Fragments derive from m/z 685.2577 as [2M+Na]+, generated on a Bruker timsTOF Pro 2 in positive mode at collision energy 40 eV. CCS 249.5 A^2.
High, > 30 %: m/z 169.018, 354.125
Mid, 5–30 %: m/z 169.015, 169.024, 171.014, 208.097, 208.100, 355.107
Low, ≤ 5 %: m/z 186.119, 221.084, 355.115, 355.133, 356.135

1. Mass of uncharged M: 331.1354
2. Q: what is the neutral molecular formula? C17H21N3O2S
3. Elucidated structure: Cc1cc(C)n(-c2ccc(CS(=O)CC(=O)NC3CC3)cc2)n1
4. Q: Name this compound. N-cyclopropyl-2-{[4-(3,5-dimethyl-1H-pyrazol-1-yl)phenyl]methanesulfinyl}acetamide
